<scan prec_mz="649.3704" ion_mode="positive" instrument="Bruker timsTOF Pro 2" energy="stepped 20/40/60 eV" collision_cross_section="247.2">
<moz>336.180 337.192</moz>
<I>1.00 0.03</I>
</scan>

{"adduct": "[2M+Na]+", "formula": "C17H23N5O", "precursor_ion": "C34H46N10NaO2+"}
